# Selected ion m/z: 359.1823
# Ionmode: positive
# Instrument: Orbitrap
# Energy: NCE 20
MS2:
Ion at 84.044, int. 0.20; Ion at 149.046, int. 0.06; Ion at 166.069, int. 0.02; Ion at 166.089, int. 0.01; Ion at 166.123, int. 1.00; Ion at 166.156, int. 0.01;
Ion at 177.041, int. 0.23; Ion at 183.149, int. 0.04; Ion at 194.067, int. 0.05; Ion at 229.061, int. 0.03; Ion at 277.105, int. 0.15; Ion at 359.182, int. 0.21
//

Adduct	[M+H]+
Formula	C17H22N6O3
Smiles	O=C(Cn1ncn2nccc2c1=O)NC1CC(=O)N(C2CCCCC2)C1
